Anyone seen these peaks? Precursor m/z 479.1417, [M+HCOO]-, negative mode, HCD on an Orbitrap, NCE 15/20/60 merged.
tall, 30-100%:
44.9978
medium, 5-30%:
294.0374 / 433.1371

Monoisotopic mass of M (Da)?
434.1431
Neutral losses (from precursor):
CH2O2 (formic acid from the adduct) to 433.1371
Which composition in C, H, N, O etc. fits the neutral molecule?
C22H27ClN2O3S
Substructure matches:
amide; aniline nitrogen; sulfonamide; benzene ring; aryl chloride
What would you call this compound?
2-{[(4-chlorophenyl)sulfonyl]-3,4-dimethylanilino}-N-cyclohexylacetamide
Best-matching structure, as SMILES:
Cc1cc(N(CC(=O)NC2CCCCC2)S(=O)(=O)c2ccc(Cl)cc2)ccc1C
